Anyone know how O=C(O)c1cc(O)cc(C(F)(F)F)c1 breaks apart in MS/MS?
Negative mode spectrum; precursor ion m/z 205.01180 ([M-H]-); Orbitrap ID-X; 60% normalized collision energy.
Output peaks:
65.00281: 4, 68.99528: 4 CF3-, 70.99334: 4, 73.00790: 100 C6H-,
84.99021: 14, 93.01420: 37, 101.00295: 6 C7HO-, 111.00483: 8 C6HF2-,
113.02085: 2 C6H3F2-, 121.00922: 71 C7H2FO-, 131.01106: 8 C6H2F3-, 138.99963: 3 C7HF2O-,
141.01547: 19 C7H3F2O-, 159.00601: 27 C7H2F3O-, 160.01388: 2 C7H3F3O-, 161.02171: 42 C7H4F3O-
